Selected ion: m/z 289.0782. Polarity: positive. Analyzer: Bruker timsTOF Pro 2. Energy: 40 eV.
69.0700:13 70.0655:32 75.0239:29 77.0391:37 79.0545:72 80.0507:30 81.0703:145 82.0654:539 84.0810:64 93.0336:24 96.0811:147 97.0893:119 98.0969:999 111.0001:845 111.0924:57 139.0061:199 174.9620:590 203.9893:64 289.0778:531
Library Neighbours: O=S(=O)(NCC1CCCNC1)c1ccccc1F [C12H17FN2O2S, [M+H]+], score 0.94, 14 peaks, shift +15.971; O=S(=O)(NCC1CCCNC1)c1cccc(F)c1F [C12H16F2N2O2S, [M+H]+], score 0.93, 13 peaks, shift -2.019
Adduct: [M+H]+
Formula: C12H17ClN2O2S
Precursor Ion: C12H18ClN2O2S+
Fragments: 174.9620 C6H4ClO2S+, 111.0001 C6H4Cl+, 98.0969 C6H12N+
Diagnostic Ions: 84.0810 = tetrahydropyridinium (piperidine type); 77.0391 = phenyl
Smiles: O=S(=O)(NCC1CCCNC1)c1ccccc1Cl
